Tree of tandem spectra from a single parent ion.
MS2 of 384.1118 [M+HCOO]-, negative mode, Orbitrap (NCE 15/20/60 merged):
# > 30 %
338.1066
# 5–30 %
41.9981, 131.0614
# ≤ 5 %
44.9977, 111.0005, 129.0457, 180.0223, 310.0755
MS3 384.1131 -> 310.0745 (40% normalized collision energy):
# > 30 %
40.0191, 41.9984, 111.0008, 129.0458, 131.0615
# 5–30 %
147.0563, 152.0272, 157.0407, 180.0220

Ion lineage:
C20H19ClN3O3- -(C3H6O2)-> C17H13ClN3O-
Give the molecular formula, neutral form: C19H18ClN3O. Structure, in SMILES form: O=C(Cc1c[nH]c2ncccc12)NC1(c2ccc(Cl)cc2)CCC1.
